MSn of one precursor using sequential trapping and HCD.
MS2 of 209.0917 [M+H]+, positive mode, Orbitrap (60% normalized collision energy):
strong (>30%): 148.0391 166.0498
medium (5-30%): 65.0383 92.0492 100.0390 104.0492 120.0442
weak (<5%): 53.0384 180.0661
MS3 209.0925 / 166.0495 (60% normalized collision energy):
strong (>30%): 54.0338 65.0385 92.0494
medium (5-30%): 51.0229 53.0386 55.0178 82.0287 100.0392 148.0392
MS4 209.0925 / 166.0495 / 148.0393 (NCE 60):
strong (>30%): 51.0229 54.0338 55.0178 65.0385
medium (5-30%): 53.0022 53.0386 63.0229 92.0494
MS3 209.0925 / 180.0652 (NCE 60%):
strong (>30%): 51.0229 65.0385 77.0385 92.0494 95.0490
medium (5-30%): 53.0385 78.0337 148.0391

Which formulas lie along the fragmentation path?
C10H13N2O3+, minus C2H5N gives C8H8NO3+, minus H2O gives C8H6NO2+
C10H13N2O3+, minus CH3N gives C9H10NO3+
1. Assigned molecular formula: C10H12N2O3
2. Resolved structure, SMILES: O=C(OC)c1c[nH]c2c(c1=O)CNCC2
